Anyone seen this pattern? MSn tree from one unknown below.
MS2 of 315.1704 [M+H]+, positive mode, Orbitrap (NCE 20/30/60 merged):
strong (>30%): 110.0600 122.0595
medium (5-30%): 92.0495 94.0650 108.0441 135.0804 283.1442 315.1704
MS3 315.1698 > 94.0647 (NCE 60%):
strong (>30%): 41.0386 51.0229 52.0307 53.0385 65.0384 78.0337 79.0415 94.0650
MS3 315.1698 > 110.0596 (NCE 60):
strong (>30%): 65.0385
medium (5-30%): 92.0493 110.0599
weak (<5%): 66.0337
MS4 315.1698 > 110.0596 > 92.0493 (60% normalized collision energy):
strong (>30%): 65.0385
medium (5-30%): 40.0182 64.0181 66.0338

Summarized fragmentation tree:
C18H23N2O3+ -(C12H15NO3)-> C6H8N+
C18H23N2O3+ -(C12H15NO2)-> C6H8NO+ -(H2O)-> C6H6N+
Question: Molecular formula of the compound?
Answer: C18H22N2O3
Question: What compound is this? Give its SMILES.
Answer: COc1cccc(CCC(=O)N(C)Cc2cccnc2OC)c1
Question: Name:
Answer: 3-(3-METHOXYPHENYL)-N-[(2-METHOXYPYRIDIN-3-YL)METHYL]-N-METHYLPROPANAMIDE
